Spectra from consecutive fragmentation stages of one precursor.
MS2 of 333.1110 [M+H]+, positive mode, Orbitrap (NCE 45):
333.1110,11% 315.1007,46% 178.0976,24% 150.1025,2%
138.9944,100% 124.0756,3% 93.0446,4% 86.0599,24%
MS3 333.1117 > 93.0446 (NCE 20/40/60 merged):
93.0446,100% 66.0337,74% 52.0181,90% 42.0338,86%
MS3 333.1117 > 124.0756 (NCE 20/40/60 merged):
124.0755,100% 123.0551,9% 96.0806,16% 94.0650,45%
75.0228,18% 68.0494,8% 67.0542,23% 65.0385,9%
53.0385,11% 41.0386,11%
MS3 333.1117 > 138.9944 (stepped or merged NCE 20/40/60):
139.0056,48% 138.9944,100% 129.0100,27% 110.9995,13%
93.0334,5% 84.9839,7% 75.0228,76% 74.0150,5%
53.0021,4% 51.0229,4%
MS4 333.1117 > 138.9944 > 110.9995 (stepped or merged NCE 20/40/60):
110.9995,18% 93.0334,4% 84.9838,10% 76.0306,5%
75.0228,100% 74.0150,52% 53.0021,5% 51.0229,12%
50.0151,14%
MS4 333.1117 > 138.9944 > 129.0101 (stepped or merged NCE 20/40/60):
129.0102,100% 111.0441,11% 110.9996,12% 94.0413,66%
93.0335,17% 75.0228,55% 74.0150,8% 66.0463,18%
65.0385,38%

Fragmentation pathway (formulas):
C16H18ClN4O2+ -(C11H13ClN2O2)-> C5H5N2+
C16H18ClN4O2+ -(C9H14N4O)-> C7H4ClO+ -(CO)-> C6H4Cl+
{"formula": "C16H17ClN4O2", "smiles": "O=C(NCc1nccc(N2CCOCC2)n1)c1ccccc1Cl"}
